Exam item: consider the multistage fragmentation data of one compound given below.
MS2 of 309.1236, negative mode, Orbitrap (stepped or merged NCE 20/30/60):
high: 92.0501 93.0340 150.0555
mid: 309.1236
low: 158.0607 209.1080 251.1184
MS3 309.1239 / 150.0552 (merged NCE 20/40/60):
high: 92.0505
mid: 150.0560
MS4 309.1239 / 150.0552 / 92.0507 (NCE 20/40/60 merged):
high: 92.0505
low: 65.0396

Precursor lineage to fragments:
C18H17N2O3-, minus C10H9NO gives C8H8NO2-, minus C2H2O2 gives C6H6N-
{"adduct": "[M-H]-", "formula": "C18H18N2O3", "name": "N-(5-oxo-1-phenylpyrrolidin-3-yl)-2-phenoxyacetamide", "smiles": "O=C(COc1ccccc1)NC1CC(=O)N(c2ccccc2)C1"}
